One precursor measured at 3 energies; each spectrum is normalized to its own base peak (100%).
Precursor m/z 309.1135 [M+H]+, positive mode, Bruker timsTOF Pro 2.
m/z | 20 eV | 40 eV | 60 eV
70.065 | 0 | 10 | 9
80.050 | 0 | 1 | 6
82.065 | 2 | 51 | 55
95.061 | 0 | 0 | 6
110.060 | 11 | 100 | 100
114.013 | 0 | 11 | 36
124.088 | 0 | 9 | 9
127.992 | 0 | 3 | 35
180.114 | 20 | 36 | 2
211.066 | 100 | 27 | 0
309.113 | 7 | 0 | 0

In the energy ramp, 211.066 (C8H11N4OS+) starts as the base peak and 110.060 (C6H8NO+) ends as it.
Formula	C12H16N6O2S
Smiles	CCc1nc(C2CCCN2CC(=O)Nc2nncs2)no1
